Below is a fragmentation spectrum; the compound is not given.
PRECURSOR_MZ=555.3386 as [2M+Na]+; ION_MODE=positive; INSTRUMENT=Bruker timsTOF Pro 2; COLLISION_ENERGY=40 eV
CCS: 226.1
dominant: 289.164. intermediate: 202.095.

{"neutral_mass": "266.1743", "precursor_ion": "C26H44N8NaO4+", "fragments": "289.164 C13H22N4NaO2+; 202.095 C9H13N3NaO+", "formula": "C13H22N4O2", "rdbe": "5", "groups": "amide; alcohol; tertiary amine; piperidine; pyrazole", "smiles": "CN(C)C(=O)CC1(O)CCCN(Cc2cc[nH]n2)C1", "name": "2-{3-hydroxy-1-[(1H-pyrazol-3-yl)methyl]piperidin-3-yl}-N,N-dimethylacetamide"}
